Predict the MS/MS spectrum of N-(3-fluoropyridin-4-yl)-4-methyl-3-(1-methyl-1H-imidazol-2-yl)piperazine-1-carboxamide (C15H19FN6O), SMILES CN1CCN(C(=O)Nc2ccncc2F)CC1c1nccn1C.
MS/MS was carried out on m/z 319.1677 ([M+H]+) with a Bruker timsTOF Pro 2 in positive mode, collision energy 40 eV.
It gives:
- LARGE, above 30% of base peak: 83.0611 [C4H7N2+] 97.0764 [C5H9N2+]
- MEDIUM, 5-30%: 99.0921 [C5H11N2+] 139.0308 [C6H4FN2O+] 237.1151 [C11H14FN4O+]
